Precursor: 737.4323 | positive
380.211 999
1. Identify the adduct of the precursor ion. [2M+Na]+
2. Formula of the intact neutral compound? C21H28FN3O
3. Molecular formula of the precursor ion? C42H56F2N6NaO2+
4. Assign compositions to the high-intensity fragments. 380.211 C21H28FN3NaO+
5. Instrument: Bruker timsTOF Pro 2
6. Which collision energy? 20/40/60 eV combined
7. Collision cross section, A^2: 274.2
